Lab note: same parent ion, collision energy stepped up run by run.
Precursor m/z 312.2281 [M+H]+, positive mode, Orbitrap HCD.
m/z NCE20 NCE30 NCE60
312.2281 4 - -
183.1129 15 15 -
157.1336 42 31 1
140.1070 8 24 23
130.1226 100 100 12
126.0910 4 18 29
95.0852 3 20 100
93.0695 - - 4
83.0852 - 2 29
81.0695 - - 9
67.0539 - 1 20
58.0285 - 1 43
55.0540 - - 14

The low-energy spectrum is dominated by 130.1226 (C7H16NO+), the high-energy spectrum by 95.0852 (C7H11+).
Fragmentation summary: 183.1129 C9H15N2O2+, 157.1336 C8H17N2O+, 140.1070 C8H14NO+, 130.1226 C7H16NO+, 126.0910 C7H12NO+, 95.0852 C7H11+, 83.0852 C6H11+, 67.0539 C5H7+. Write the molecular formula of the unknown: C16H29N3O3. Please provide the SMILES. N(C)C(=O)C1CCC(NC(=O)NC2CCCCC2CO)CC1.
